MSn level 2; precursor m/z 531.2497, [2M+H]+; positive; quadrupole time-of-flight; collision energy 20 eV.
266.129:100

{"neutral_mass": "265.1215", "formula": "C16H15N3O", "precursor_ion": "C32H31N6O2+", "fragments": "266.129 C16H16N3O+"}
